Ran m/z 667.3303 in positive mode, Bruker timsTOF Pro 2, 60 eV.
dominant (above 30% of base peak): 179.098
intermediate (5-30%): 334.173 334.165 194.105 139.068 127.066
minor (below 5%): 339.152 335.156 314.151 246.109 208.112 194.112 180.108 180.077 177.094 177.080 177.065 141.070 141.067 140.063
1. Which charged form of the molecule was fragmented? [2M+H]+
2. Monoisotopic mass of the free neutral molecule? 333.1601
3. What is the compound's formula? C16H20FN5O2
4. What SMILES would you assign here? c1(=O)n(C)c(N2CCC(Nc3ncc(C)cc3F)C2)cc(=O)n1C
